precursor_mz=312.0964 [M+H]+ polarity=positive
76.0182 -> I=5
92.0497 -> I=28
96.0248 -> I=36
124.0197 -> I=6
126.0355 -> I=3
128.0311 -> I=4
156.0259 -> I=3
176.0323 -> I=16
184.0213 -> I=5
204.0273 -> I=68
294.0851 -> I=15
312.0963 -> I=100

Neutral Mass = 311.0882
Candidate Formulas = C13H17ClF3NO2 (-2.8 ppm), C14H12F3N3O2 (+3.1 ppm), C9H18F4NO4P (-5.9 ppm), C17H9N7 (-9.1 ppm), C13H20ClF2NOS (-10.0 ppm); 51 CHNOPSFCl formulas within 10 ppm
Formula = C14H12F3N3O2
Precursor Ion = C14H13F3N3O2+
Groups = amide; pyridine; trifluoromethyl
Smiles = Cc1ccnc(NC(=O)c2cccnc2OCC(F)(F)F)c1
Instrument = Bruker timsTOF Pro 2
Collision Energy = 20/40/60 eV combined
Ccs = 161.1
